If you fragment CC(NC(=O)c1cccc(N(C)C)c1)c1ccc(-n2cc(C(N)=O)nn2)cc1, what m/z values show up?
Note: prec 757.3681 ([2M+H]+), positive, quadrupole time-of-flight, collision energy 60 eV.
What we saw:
120.0819 | 100 <C8H10N+>,
187.0858 | 74,
165.1022 | 31 <C9H13N2O+>,
146.0586 | 27 <C9H8NO+>,
205.0961 | 26
